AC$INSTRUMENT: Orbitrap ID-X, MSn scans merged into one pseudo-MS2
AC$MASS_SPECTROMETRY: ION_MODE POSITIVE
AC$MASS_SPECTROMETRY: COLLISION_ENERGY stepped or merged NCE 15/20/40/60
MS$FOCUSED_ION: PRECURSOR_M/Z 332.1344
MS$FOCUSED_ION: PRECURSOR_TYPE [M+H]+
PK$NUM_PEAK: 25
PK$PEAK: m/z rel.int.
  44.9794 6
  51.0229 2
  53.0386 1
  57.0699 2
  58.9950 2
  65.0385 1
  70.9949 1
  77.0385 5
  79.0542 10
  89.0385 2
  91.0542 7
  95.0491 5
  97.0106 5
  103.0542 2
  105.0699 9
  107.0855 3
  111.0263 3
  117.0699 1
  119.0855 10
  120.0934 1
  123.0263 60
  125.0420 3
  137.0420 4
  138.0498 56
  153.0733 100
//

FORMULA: C15H25NO3S2
SMILES: C1CC(O)(CNCc2ccc(C(C)(C)C)s2)CCS1(=O)=O
